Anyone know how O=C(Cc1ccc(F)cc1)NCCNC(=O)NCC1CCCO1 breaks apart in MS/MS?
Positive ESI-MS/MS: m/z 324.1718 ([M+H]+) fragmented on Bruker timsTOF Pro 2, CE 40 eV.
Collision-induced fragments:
**> 30 %** 87.055; 109.045; 180.083
**5–30 %** 85.065; 102.092
**≤ 5 %** 67.054; 84.081
